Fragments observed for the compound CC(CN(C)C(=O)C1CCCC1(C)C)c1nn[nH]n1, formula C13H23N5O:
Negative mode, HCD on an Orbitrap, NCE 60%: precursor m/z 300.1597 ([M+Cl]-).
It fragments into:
264.184; 2 C13H22N5O-
154.124; 58 C9H16NO-
140.094; 33 C5H10N5-
72.045; 4 C3H6NO-
42.009; 100
